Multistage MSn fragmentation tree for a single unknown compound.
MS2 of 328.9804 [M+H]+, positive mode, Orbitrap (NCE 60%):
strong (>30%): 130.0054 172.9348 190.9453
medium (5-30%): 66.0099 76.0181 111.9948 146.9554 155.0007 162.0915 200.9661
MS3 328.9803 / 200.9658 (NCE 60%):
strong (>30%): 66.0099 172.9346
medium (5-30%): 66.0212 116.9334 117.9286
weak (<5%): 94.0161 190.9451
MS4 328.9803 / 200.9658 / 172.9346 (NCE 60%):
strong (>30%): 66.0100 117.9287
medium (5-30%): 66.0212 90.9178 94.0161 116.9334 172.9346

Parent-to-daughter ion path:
C11H11BrClN4O+, minus C5H5ClN2 gives C6H6BrN2O+, minus C2H4 gives C4H2BrN2O+
Formula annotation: C11H10BrClN4O. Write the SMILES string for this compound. CCn1ncc(Br)c1C(=O)Nc1ccc(Cl)cn1.
